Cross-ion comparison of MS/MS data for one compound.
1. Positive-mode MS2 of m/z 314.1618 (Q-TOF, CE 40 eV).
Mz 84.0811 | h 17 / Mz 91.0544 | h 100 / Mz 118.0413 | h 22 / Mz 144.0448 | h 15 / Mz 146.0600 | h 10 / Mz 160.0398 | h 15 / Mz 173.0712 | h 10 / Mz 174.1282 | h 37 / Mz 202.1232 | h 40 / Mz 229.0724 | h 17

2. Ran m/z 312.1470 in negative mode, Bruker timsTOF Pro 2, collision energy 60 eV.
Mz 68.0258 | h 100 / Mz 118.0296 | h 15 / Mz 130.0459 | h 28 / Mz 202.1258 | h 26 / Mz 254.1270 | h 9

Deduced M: 313.1545 from 314.1618 as [M+H]+; 313.1543 from 312.1470 as [M-H]-.
- Give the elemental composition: C16H19N5O2
- MS2 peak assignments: from the [M+H]+ precursor, 229.0724 C11H9N4O2+; 202.1232 C13H16NO+; 174.1282 C12H16N+; 91.0544 C7H7+; 84.0811 C5H10N+
- SMILES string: O=C(NCc1ccc(C(=O)N2CCCCC2)cc1)c1c[nH]nn1
